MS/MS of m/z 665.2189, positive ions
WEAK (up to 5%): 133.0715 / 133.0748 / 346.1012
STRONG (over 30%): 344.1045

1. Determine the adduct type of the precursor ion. [2M+Na]+
2. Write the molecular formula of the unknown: C15H19N3O3S
3. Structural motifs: alcohol, aniline nitrogen, sulfonamide, benzene ring, imidazole
4. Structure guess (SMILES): CC(C)n1cnc(S(=O)(=O)Nc2ccccc2C=CCO)c1
5. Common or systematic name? N-[2-(3-hydroxyprop-1-en-1-yl)phenyl]-1-(propan-2-yl)-1H-imidazole-4-sulfonamide
6. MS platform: Bruker timsTOF Pro 2
7. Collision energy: 40 eV
8. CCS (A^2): 246.5
